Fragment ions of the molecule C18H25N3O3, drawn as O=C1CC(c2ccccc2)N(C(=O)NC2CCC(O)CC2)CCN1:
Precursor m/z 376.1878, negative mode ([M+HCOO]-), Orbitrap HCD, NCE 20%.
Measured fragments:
mz:
44.9977 189.1026 330.1819
height:
1.000 0.107 0.106
